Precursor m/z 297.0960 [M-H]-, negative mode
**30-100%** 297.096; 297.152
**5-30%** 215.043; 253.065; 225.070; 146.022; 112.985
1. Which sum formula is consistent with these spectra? C13H13F3N4O
2. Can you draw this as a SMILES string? Cc1cc(C(=O)NC(C)c2ccc(C(F)(F)F)nc2)n[nH]1
3. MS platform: Orbitrap ID-X
4. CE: NCE 20%
